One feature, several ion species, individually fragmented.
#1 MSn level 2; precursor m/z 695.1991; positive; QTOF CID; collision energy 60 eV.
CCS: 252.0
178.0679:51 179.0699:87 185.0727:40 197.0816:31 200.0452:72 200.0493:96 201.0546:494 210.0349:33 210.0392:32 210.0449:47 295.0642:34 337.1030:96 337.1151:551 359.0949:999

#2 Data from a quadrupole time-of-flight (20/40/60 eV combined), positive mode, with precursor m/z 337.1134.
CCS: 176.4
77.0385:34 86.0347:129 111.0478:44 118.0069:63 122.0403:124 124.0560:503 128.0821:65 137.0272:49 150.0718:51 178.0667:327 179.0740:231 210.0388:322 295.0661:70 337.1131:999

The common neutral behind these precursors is 336.1049 from 695.1991 as [2M+Na]+; 336.1061 from 337.1134 as [M+H]+.
Formula	C15H17FN4O2S
Fragments	from the [M+H]+ precursor, 210.0388 C10H9FNOS+, 178.0667 C10H9FNO+, 124.0560 C7H7FN+, 122.0403 C7H5FN+, 86.0347 C2H4N3O+
Smiles	CCCn1c(O)nnc1SC1CCN(c2ccccc2F)C1=O
